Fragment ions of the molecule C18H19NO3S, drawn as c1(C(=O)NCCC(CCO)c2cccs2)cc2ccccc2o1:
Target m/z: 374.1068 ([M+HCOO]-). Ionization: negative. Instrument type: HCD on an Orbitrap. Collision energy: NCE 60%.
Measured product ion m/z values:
41.9980: 0.12 "CNO-", 44.9976: 1.00, 117.0339: 0.16 "C8H5O-"
